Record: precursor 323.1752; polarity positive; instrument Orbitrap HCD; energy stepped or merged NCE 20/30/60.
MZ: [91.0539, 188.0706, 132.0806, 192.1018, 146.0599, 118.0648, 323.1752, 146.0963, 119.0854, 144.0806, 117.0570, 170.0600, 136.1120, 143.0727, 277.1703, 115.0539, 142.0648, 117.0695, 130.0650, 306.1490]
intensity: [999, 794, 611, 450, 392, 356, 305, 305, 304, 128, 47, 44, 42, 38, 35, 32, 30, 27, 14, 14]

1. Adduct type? [M+H]+
2. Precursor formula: C20H23N2O2+
3. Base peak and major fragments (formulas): 188.0706 C11H10NO2+, 132.0806 C9H10N+, 91.0539 C7H7+
4. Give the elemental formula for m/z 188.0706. C11H10NO2+
5. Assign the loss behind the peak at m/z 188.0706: C9H13N
6. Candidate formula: C20H22N2O2
7. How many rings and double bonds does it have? 11
8. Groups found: carboxylic acid; secondary amine; benzene ring; indole
9. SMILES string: CC(CNC(Cc1c[nH]c2ccccc12)C(=O)O)c1ccccc1
10. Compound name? N-(2-phenylpropyl)tryptophan
